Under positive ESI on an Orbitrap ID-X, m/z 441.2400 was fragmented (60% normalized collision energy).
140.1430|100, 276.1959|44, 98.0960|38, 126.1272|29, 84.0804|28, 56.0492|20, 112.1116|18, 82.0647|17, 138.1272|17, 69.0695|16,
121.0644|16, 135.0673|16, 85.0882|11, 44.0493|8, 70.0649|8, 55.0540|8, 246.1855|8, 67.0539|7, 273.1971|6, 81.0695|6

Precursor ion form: [M+H]+. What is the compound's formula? C22H36N2O5S. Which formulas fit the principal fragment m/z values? 276.1959 C17H26NO2+; 140.1430 C9H18N+; 98.0960 C6H12N+. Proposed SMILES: c1cc(CC(NS(=O)(=O)CCCC)C(=O)O)ccc1OCCCCC1CCNCC1. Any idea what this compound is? tirofiban.
